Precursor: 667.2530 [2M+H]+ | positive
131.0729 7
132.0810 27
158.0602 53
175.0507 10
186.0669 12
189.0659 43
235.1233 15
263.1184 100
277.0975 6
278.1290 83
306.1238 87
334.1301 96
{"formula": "C18H15N5O2", "name": "1-(3-methylphenyl)-N-(3-oxo-2,3-dihydro-1H-isoindol-5-yl)-1H-1,2,3-triazole-4-carboxamide", "smiles": "c1c(C(=O)Nc2ccc3c(c2)C(=O)NC3)nnn1-c1cccc(C)c1", "instrument": "Bruker timsTOF Pro 2", "collision_energy": "40 eV", "ccs": "270.5"}
